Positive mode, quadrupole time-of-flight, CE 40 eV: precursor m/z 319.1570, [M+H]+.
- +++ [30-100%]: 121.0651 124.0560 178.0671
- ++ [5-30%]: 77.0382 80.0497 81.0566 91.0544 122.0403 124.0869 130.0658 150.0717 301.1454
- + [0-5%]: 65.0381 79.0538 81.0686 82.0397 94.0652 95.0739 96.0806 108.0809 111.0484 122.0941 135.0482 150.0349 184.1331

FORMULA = C16H19FN4O2
PRECURSOR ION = C16H20FN4O2+
FRAGMENTS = 178.0671 C10H9FNO+; 124.0560 C7H7FN+; 122.0403 C7H5FN+
DIAGNOSTIC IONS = 77.0382 = phenyl
SMILES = CC(O)CCc1cn(C2CCN(c3ccccc3F)C2=O)nn1
